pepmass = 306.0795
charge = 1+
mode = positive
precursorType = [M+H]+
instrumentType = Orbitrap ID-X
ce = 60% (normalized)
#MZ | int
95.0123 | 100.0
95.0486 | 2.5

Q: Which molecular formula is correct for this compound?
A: C15H15NO4S
Q: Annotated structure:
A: O=C(c1ccco1)N1CCC(S(=O)(=O)c2ccccc2)C1
